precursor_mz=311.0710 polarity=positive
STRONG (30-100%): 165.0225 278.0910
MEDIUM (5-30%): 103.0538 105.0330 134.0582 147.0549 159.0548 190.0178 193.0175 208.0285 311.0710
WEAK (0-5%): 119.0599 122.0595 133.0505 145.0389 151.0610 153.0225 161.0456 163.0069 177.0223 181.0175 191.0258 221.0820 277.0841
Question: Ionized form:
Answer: [M+H]+
Question: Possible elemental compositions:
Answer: C14H10N6OS (+0.1 ppm), C8H17F3N2O3S2 (+1.5 ppm), C12H12FN4O3P (+2.0 ppm), C7H13F3N2O8 (+4.3 ppm); 36 CHNOPSFCl formulas within 5 ppm
Question: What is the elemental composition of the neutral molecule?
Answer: C14H10N6OS
Question: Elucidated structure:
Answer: c1ccc(-c2nnc(CSc3ncnc4nc[nH]c34)o2)cc1
Question: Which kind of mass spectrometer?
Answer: Orbitrap ID-X
Question: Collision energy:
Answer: 30% (normalized)
